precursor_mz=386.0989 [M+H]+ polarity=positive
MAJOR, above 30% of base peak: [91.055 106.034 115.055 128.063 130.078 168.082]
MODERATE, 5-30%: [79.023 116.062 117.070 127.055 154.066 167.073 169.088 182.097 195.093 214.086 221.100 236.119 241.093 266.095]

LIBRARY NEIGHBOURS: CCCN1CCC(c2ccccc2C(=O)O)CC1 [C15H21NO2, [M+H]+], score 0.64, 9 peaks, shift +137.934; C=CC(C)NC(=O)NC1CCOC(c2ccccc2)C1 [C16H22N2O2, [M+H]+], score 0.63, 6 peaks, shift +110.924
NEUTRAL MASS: 385.0908
CANDIDATE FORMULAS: C16H23ClF3NS2 (+1.0 ppm), C16H17F2N3O4S (+2.2 ppm), C14H20ClF3N3O2P (-4.6 ppm), C11H15F4N7O2S (-7.2 ppm); 150 CHNOPSFCl formulas within 10 ppm
FORMULA: C16H17F2N3O4S
SMILES: Cc1[nH]nc(C(F)F)c1NS(=O)(=O)c1cc(C(=O)O)cc2c1CCCC2
NAME: 4-{[3-(difluoromethyl)-5-methyl-1H-pyrazol-4-yl]sulfamoyl}-5,6,7,8-tetrahydronaphthalene-2-carboxylic acid
INSTRUMENT: Bruker timsTOF Pro 2
COLLISION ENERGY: 60 eV
CCS: 183.8
